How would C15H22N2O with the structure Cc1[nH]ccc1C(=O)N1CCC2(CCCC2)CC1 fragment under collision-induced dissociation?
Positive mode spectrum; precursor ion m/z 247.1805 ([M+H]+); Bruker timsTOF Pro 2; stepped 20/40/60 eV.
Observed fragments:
**below 5%** 77.039, 93.070, 123.117
**5-30%** 67.055, 79.055, 80.050, 81.070, 95.086, 140.144
**above 30% of base peak** 108.045, 166.123, 247.181
